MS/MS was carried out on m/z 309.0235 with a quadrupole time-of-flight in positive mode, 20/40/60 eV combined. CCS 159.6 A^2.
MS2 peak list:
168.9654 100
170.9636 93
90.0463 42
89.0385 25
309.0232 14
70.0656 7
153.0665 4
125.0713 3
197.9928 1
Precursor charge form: [M+H]+
Assigned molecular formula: C13H13BrN2O2
Proposed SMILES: O=C1CN(C2CC2)C(=O)N1Cc1cccc(Br)c1
Q: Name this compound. 3-[(3-bromophenyl)methyl]-1-cyclopropylimidazolidine-2,4-dione
